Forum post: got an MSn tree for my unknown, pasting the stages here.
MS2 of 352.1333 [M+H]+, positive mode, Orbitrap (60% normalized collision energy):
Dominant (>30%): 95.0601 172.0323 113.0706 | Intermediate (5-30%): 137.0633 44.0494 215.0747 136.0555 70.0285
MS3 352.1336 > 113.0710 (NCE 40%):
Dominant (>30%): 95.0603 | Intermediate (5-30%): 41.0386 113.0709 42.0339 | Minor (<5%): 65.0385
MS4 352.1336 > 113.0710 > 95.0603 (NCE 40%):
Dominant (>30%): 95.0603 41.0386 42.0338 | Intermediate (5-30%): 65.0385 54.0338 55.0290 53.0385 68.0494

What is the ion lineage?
C16H20ClFN5O+ -(C11H11ClFN3)-> C5H9N2O+ -(H2O)-> C5H7N2+
Top-ranked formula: C16H19ClFN5O. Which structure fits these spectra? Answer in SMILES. Cc1cc(CNC(=O)N2CCN(c3ccc(F)cc3Cl)CC2)n[nH]1.
